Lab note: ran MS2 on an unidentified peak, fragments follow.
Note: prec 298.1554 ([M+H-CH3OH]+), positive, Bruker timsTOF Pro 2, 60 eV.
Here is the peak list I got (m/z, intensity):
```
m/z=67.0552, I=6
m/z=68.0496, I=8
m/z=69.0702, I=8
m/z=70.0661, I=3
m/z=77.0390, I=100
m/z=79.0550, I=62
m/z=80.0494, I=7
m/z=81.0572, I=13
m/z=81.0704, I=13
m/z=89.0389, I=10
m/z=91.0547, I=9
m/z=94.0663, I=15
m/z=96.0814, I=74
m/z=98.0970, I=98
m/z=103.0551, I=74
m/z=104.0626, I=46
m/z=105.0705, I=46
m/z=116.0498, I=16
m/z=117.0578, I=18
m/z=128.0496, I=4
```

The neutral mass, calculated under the [M+H-CH3OH]+ assumption, is 298.1554 + 31.0189 = 329.1743 Da.
Taking C18H23N3O3 from the 36 candidates at 10 ppm (+1.2 ppm error, RDBE 9).
The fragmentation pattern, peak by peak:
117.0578 C8H7N+, loss of C9H13N2O2
116.0498 C8H6N+, loss of C9H14N2O2
105.0705 C8H9+, loss of C9H11N3O2
104.0626 C8H8+, loss of C9H12N3O2
103.0551 C8H7+, loss of C9H13N3O2
98.0970 C6H12N+, loss of C11H8N2O2
96.0814 C6H10N+, loss of C11H10N2O2
79.0550 C6H7+, loss of C11H13N3O2
77.0390 C6H5+, loss of C11H15N3O2; phenyl
Substructure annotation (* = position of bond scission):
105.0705 *Cc1cccc(C*)c1
104.0626 *Cc1cccc(C*)c1
103.0551 *Cc1cccc(C*)c1
98.0970 *C1CCCCCN1*
Verdict: C1CCCCC(c2ncon2)N1C(=O)Cc1cccc(COC)c1 (formula C18H23N3O3).
